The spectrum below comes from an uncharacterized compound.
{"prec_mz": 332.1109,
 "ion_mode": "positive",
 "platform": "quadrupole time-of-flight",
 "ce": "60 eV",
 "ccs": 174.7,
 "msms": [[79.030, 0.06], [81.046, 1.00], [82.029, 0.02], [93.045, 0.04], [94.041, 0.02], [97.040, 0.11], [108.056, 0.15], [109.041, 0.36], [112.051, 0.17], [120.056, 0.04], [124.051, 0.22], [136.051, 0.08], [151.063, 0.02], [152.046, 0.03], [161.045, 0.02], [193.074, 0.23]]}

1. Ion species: [M+H]+
2. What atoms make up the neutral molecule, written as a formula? C13H13N7O4
3. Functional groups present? amide; phenol; imidazole; pyrimidine
4. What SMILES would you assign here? Cn1c(=O)c2c(ncn2CC(=O)Nc2ccc(O)nn2)n(C)c1=O
5. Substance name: 2-(1,3-dimethyl-2,6-dioxo-2,3,6,7-tetrahydro-1H-purin-7-yl)-N-(6-hydroxypyridazin-3-yl)acetamide
